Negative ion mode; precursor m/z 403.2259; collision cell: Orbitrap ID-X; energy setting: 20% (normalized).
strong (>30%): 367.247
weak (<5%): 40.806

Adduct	[M+Cl]-
Neutral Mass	368.2563
Formula	C21H36O5
Fragments	367.247 C21H35O5-
Rdbe	4
Smiles	C1(CC=CCCCC(=O)O)C(O)CC(O)C1C=CC(C)(O)CCCCC
Name	Carboprost
